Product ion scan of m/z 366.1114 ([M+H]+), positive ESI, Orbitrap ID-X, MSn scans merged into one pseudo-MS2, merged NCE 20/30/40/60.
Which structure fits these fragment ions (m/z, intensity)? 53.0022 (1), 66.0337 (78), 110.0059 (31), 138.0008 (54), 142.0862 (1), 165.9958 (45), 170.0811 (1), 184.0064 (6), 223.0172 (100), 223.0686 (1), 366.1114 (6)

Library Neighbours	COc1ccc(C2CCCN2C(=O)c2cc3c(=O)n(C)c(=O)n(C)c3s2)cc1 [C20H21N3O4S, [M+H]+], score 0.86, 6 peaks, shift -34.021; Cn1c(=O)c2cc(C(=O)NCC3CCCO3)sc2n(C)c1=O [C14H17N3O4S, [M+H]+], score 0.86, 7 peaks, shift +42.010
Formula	C16H19N3O5S
Fragments	223.0172 C9H7N2O3S+; 165.9958 C7H4NO2S+; 66.0337 C4H4N+
Smiles	C1CN(C(=O)c2cc3c(=O)n(C)c(=O)n(C)c3s2)CCC1C(=O)OC
